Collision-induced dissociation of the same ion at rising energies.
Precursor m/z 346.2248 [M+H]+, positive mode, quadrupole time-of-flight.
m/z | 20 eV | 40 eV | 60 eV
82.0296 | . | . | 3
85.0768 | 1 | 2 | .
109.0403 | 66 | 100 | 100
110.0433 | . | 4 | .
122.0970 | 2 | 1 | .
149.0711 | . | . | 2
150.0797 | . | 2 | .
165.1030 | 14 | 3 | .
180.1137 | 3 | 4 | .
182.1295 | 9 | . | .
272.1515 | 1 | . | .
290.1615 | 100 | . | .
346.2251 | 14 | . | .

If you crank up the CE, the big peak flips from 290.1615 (C14H20N5O2+) to 109.0403 (C5H5N2O+).
{"fragments": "290.1615 C14H20N5O2+; 165.1030 C9H13N2O+; 109.0403 C5H5N2O+", "formula": "C18H27N5O2", "smiles": "Cc1nn(C(C)(C)C)cc1C(=O)NC(c1nc(C2CC2)no1)C(C)C"}
